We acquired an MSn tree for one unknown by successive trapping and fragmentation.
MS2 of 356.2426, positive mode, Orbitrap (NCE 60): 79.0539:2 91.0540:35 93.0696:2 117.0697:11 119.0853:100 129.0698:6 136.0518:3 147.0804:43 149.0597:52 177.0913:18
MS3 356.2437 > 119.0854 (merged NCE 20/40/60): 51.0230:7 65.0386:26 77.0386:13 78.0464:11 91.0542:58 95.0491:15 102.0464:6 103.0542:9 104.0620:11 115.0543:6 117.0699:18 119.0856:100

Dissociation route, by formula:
C19H34NO5+ -(C10H23NO5)-> C9H11+
Adduct: [M+NH4]+
Formula: C19H30O5
Class: Benzodioxoles
Smiles: CCCCOCCOCCOCc1cc2c(cc1CCC)OCO2
Name: Piperonyl butoxide
